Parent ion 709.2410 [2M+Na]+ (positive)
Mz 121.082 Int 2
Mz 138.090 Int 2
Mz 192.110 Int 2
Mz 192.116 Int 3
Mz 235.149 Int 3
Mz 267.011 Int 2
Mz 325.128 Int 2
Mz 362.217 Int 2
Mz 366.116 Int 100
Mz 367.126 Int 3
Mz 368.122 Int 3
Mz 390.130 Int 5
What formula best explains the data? C14H16F3N5O2. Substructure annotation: amide; alcohol; pyrazole; trifluoromethyl. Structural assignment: CCn1cc(C(=O)NC2CC(O)C2n2cccn2)c(C(F)(F)F)n1. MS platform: Bruker timsTOF Pro 2. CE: 60 eV. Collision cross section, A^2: 258.5.
